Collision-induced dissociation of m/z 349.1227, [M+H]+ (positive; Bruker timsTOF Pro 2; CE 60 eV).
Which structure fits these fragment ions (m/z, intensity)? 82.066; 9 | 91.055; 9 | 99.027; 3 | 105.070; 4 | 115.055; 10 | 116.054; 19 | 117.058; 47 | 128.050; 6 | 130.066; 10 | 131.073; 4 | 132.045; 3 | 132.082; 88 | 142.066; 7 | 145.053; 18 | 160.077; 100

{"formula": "C17H20N2O4S", "groups": "carboxylic acid; amide; lactam; thioether; benzene ring", "smiles": "CN1C(=O)CC(C(=O)NC2(C(=O)O)CCSCC2)c2ccccc21"}
